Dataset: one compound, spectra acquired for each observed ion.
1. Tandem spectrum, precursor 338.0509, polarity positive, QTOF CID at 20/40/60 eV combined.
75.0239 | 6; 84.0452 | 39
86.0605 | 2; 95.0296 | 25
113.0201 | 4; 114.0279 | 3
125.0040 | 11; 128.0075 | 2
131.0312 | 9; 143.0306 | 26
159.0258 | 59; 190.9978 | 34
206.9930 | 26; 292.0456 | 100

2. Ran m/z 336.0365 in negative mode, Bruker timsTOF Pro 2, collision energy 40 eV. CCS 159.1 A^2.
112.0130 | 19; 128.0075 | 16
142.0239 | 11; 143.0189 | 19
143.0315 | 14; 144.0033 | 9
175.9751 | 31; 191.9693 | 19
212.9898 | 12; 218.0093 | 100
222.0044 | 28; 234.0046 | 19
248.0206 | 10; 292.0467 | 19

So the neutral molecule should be 337.0436 from 338.0509 as [M+H]+; 337.0438 from 336.0365 as [M-H]-.
Suggest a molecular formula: C12H13F2NO6S. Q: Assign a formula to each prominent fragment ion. from the [M+H]+ precursor, 292.0456 C11H12F2NO4S+; 143.0306 C7H5F2O+; 131.0312 C6H5F2O+; 95.0296 C6H4F+; 84.0452 C4H6NO+. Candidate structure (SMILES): COc1cc(F)c(S(=O)(=O)N2CCOC(C(=O)O)C2)cc1F. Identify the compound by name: 4-(2,5-difluoro-4-methoxybenzenesulfonyl)morpholine-2-carboxylic acid.
